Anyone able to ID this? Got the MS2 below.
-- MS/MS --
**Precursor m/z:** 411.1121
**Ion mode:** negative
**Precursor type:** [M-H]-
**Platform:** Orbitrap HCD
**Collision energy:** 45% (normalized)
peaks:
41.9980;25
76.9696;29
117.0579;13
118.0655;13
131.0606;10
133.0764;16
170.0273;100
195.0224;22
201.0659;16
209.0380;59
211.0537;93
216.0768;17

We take [M-H]-, so the intact neutral weighs 411.1121 + 1.0073 = 412.1194 Da.
The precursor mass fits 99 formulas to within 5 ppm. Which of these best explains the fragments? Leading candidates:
C14H21N8O3PS -0.3 ppm, 100%
C15H20F4N4O3S +0.4 ppm, 100%
C20H20N4O4S -2.8 ppm, 100%
Tie-break: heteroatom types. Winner C20H20N4O4S (-2.8 ppm, RDBE 13); runner-up C14H21N8O3PS needs more element kinds.
Fragments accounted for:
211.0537 C9H11N2O2S-, loss of C11H8N2O2
209.0380 C9H9N2O2S-, loss of C11H10N2O2
195.0224 C8H7N2O2S-, loss of C12H12N2O2
170.0273 C7H8NO2S-, loss of C13H11N3O2
133.0764 C8H9N2-, loss of C12H10N2O4S
118.0655 C8H8N-, loss of C12H11N3O4S
117.0579 C8H7N-, loss of C12H12N3O4S
76.9696 CHO2S-, loss of C19H18N4O2
41.9980 CNO-, loss of C19H19N3O3S; cyanate
Rough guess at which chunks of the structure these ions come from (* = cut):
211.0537 *N=C(C)c1ccc(NS(C)(=O)=O)cc1
209.0380 *N=C(C)c1ccc(NS(C)(=O)=O)cc1
170.0273 *c1ccc(NS(C)(=O)=O)cc1
118.0655 *N=C(C)c1ccc(*)cc1
Taken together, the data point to CC(=NNC(=O)c1c(-c2ccccc2)noc1C)c1ccc(NS(C)(=O)=O)cc1 (C20H20N4O4S).
